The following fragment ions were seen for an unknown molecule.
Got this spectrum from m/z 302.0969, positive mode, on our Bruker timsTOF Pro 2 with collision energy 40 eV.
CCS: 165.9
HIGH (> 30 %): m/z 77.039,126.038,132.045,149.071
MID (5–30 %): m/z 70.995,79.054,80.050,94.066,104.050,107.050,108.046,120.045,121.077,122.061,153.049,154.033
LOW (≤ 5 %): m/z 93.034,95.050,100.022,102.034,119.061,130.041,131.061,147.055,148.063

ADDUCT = [M+H]+
FORMULA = C15H15N3O2S
SMILES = CCc1nc(Cc2nc(COc3ccccc3)no2)cs1
